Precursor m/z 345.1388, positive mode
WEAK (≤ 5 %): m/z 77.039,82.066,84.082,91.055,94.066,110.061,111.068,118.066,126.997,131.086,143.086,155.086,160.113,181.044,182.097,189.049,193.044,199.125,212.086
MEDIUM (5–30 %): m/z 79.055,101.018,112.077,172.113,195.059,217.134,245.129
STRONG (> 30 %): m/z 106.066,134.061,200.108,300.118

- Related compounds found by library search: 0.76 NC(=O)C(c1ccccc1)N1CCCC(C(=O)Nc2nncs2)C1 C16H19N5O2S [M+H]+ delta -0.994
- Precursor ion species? [M+H]+
- Best-fit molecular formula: C17H20N4O2S
- Major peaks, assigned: 300.118 C16H18N3OS+, 245.129 C14H17N2O2+, 217.134 C13H17N2O+, 200.108 C13H14NO+, 172.113 C12H14N+, 134.061 C8H8NO+, 112.077 C6H10NO+, 106.066 C7H8N+
- Which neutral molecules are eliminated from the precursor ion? CH3NO (formamide (or NH3 + CO)) to 300.118
- Translate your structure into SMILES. c1ccc(C(C(N)=O)N2CCC(C(=O)Nc3nccs3)CC2)cc1
- Which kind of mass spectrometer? Bruker timsTOF Pro 2
- Which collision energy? 40 eV
- CCS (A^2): 176.4
